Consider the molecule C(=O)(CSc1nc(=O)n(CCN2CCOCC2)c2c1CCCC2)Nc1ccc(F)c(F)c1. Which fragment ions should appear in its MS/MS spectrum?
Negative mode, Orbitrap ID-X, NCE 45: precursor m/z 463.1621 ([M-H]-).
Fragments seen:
128.0309	79
179.0276	9
180.0354	4
181.0433	5
192.0352	6
195.0589	5
202.0135	9
221.0744	6
260.1394	5
276.0941	7
292.1119	10
294.1271	100
306.1271	46
308.1426	39
334.1220	33
389.1786	56
